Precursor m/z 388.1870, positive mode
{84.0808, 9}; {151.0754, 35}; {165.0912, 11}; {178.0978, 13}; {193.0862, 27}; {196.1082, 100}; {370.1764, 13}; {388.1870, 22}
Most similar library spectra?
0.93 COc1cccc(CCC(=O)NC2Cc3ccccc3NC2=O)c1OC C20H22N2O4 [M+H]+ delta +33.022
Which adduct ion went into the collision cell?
[M+H]+
Neutral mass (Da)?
387.1794
Based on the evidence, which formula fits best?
C20H25N3O5
Any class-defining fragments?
84.0808 = tetrahydropyridinium (piperidine type)
Proposed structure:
COc1cccc(CCC(=O)N2CCC(n3cc(C(=O)O)cn3)CC2)c1OC
Which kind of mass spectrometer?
Orbitrap ID-X
Energy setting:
20% (normalized)
